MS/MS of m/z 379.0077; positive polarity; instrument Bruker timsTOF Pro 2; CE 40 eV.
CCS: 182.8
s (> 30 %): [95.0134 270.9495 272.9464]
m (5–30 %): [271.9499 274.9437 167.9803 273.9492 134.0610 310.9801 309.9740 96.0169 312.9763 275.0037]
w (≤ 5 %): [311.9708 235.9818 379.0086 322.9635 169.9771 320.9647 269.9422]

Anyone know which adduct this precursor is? [M+H]+
Chemical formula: C17H12Cl2N2O2S
Canonical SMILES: C=CCN(C(=O)c1ccco1)c1nc(-c2ccc(Cl)c(Cl)c2)cs1
